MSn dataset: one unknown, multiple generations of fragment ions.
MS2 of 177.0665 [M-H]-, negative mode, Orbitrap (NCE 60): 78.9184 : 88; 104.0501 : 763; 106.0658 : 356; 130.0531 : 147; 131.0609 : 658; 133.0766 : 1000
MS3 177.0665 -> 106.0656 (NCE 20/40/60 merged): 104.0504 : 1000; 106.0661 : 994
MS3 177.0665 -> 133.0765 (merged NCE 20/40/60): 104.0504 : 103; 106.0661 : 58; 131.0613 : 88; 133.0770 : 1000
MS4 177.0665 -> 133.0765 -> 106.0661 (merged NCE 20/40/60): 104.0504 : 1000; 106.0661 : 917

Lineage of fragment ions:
C9H9N2O2- -(C2HNO2)-> C7H8N-
C9H9N2O2- -(CO2)-> C8H9N2- -(CHN)-> C7H8N-
1. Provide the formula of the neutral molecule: C9H10N2O2
2. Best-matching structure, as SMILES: Nc1ncc2c(c1C(=O)O)CCC2
